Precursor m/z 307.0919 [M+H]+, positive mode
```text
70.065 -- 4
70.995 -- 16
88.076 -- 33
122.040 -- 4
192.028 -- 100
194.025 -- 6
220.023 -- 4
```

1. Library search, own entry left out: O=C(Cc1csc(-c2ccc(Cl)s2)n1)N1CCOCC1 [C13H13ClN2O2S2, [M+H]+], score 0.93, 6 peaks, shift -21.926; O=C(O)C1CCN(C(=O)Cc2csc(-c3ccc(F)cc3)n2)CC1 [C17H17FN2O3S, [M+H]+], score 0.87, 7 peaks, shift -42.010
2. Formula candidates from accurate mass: C13H9F3N6 (+1.8 ppm), C15H15FN2O2S (+2.6 ppm), C10H13F3N6S (-9.2 ppm); 61 CHNOPSFCl formulas within 10 ppm
3. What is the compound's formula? C15H15FN2O2S
4. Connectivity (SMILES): O=C(Cc1csc(-c2cccc(F)c2)n1)N1CCOCC1
5. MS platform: Bruker timsTOF Pro 2
6. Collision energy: 40 eV
7. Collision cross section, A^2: 169.9
